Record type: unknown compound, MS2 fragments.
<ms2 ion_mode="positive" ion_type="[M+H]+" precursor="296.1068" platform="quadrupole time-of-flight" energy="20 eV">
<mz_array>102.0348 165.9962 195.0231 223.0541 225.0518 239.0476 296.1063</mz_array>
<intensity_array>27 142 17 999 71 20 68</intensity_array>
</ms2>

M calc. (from [M+H]+): 296.1068 - 1.0073 = 295.0995 Da
Elemental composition C13H17N3O3S (+1.6 ppm, RDBE 7), picked from 36 formulas within 10 ppm.
Explaining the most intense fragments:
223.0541 C10H11N2O2S+, loss of C3H7NO
165.9962 C7H4NO2S+, loss of C6H14N2O
Likely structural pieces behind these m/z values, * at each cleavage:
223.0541 *CN(CC)S(=O)(=O)c1cccc(C#N)c1
165.9962 *S(=O)(=O)c1cccc(C#N)c1
Correct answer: CCNC(=O)CN(CC)S(=O)(=O)c1cccc(C#N)c1 with formula C13H17N3O3S
